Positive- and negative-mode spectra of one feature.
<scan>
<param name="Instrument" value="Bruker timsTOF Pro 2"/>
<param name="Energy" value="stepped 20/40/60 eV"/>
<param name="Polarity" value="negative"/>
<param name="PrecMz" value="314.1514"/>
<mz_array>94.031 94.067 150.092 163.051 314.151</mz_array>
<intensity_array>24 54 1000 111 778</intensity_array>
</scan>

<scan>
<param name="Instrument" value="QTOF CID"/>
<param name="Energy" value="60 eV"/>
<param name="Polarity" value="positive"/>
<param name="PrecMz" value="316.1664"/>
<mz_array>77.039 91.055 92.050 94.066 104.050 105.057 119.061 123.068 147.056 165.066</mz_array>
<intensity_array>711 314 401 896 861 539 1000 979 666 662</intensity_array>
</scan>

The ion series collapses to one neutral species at 315.1587 from 314.1514 as [M-H]-; 315.1591 from 316.1664 as [M+H]+.
formula: C17H21N3O3
fragments: from the [M-H]- precursor, 163.051 C8H7N2O2-; 150.092 C9H12NO-; 94.067 C6H8N-
smiles: CC1(C)CCc2onc(C(=O)NCc3cc(C)[nH]c(=O)c3)c2C1
